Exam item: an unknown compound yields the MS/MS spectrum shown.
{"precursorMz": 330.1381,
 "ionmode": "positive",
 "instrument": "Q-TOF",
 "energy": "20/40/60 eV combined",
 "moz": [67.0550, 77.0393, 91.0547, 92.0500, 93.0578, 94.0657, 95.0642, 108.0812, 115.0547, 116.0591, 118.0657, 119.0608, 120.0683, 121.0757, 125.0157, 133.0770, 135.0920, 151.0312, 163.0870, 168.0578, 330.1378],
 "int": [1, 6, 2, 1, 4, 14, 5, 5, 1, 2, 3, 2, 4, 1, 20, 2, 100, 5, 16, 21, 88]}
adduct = [M+H]+
formula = C18H20ClN3O
smiles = Cc1n[nH]c2c1CC(C(=O)N1CC(c3cccc(Cl)c3)C1)CC2
